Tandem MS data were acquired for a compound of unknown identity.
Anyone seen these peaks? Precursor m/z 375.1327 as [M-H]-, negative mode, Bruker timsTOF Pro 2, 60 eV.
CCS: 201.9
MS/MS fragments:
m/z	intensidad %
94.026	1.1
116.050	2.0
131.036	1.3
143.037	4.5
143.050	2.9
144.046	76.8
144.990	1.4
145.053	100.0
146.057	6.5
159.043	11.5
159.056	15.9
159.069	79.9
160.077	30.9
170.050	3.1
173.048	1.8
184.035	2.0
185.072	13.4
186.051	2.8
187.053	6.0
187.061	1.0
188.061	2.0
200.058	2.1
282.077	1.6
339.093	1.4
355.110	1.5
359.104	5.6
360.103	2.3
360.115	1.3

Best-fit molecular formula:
C20H19F3N2O2
Write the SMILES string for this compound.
Cc1cc(C(F)(F)F)ccc1CNC(=O)c1ccc2c(c1)NC(=O)C2(C)C
